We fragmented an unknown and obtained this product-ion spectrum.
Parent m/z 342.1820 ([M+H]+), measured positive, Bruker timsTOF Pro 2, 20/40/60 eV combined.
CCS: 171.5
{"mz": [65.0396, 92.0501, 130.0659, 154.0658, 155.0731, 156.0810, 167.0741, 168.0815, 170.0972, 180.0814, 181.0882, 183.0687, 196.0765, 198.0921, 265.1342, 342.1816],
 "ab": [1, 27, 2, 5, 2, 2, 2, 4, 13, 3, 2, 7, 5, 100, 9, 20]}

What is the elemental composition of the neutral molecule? C19H23N3O3
Connectivity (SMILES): COC1CC(C(N)=O)N(Cc2ccccc2OCc2ccccn2)C1
